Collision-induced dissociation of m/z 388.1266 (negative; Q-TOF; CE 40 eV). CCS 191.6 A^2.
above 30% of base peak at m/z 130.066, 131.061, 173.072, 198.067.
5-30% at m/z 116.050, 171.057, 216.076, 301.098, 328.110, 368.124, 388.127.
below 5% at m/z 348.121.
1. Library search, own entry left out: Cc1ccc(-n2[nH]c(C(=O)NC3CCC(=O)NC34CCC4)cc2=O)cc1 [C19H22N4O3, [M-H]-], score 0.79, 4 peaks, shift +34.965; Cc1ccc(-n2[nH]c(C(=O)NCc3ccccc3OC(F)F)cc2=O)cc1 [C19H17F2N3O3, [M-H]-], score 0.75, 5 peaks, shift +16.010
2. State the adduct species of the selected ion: [M-H]-
3. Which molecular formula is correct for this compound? C20H18F3N3O2
4. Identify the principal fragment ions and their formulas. 301.098 C19H13N2O2-; 198.067 C11H8N3O-; 173.072 C10H9N2O-; 131.061 C8H7N2-; 130.066 C9H8N-
5. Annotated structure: Cc1ccc(-n2[nH]c(C(=O)NC(Cc3ccccc3)C(F)(F)F)cc2=O)cc1
